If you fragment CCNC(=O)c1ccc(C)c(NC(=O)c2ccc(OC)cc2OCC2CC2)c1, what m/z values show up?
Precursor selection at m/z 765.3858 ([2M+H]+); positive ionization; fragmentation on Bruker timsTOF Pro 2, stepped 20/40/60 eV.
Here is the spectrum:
STRONG (30-100%): 284.093 [C16H14NO4+], 329.151 [C18H21N2O4+], 383.197 [C22H27N2O4+] | MEDIUM (5-30%): 151.040 [C8H7O3+], 179.118 [C10H15N2O+], 233.165 | WEAK (0-5%): 134.061 [C8H8NO+], 338.139 [C20H20NO4+]
